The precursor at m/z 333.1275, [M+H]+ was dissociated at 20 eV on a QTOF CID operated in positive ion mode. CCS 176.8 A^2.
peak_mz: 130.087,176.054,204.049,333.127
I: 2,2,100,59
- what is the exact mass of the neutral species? 332.1195
- Formula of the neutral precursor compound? C17H20N2O3S
- Substructure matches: carboxylic acid, amide, benzene ring, pyrrolidine, thiazole
- Suggested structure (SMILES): CC1(C(=O)O)CCN(C(=O)CCCc2nc3ccccc3s2)C1
